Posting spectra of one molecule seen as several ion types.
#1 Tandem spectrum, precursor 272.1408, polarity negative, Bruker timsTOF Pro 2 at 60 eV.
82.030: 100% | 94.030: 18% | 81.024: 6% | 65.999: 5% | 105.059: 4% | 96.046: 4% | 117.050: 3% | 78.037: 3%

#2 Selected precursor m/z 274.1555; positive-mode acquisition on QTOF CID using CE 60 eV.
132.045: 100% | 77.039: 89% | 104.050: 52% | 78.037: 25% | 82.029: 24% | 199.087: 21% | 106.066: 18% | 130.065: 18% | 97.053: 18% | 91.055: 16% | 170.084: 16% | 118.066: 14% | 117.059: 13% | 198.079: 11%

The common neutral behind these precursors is 273.1481 from 272.1408 as [M-H]-, 273.1482 from 274.1555 as [M+H]+.
FORMULA	C15H19N3O2
FRAGMENTS	from the [M-H]- precursor, 105.059 C7H7N-, 94.030 C5H4NO-, 82.030 C4H4NO-, 81.024 C4H3NO-, 65.999 C3NO-
SMILES	CCNCc1cccc(NC(=O)Cc2cc(C)on2)c1
NAME	N-{3-[(ethylamino)methyl]phenyl}-2-(5-methyl-1,2-oxazol-3-yl)acetamide
